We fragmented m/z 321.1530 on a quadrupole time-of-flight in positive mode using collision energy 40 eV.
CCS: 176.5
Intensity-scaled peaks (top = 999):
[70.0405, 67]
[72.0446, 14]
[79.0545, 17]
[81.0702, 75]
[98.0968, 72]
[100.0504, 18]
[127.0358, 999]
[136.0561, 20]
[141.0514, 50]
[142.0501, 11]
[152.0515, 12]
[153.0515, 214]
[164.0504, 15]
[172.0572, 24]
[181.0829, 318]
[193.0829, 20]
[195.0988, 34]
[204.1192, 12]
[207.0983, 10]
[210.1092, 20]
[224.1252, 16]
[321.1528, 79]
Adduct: [M+H]+
Neutral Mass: 320.1449
Formula: C16H18F2N4O
Fragments: 195.0988 C12H13F2+, 181.0829 C11H11F2+, 153.0515 C9H7F2+, 141.0514 C8H7F2+, 127.0358 C7H5F2+, 98.0968 C6H12N+, 81.0702 C6H9+, 70.0405 C2H4N3+
Groups: amide; benzene ring; aryl fluoride
Smiles: Fc1cccc(F)c1C1(CNC(=O)Cn2cncn2)CCCC1
